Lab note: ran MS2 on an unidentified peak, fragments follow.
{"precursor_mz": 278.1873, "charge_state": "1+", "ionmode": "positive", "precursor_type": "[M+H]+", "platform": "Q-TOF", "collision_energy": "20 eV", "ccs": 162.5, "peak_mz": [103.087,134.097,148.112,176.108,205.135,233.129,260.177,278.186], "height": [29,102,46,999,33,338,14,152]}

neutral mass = 277.1790
precursor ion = C15H24N3O2+
fragments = 233.129 C13H17N2O2+, 205.135 C12H17N2O+, 176.108 C11H14NO+, 148.112 C10H14N+, 134.097 C9H12N+
neutral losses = C2H7N (dimethylamine or ethylamine) to 233.129
formula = C15H23N3O2
rdbe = 6
groups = amide; aniline nitrogen; benzene ring
smiles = CN(C)c1cccc(CCC(=O)NCC(=O)NCC)c1
